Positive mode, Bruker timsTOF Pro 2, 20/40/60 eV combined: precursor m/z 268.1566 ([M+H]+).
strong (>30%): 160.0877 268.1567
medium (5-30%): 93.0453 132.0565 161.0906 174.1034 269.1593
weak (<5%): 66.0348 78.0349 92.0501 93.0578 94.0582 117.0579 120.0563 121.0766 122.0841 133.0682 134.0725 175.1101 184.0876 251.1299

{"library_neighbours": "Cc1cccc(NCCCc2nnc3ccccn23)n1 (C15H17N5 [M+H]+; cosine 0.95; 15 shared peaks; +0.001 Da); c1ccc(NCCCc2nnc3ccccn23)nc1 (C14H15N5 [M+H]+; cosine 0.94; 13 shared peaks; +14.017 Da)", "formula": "C15H17N5", "smiles": "Cc1ccnc(NCCCc2nnc3ccccn23)c1"}
